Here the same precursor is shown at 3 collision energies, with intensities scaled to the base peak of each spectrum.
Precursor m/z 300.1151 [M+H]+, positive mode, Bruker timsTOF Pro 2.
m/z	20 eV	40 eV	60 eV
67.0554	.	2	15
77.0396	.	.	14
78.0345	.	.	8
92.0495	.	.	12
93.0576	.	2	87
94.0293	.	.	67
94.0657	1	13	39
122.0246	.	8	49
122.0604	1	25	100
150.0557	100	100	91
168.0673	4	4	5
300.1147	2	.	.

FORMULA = C16H14FN3O2
SMILES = Cc1cc(-c2noc(-c3coc(C4CCC4)n3)n2)ccc1F
NAME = 5-(2-cyclobutyl-1,3-oxazol-4-yl)-3-(4-fluoro-3-methylphenyl)-1,2,4-oxadiazole
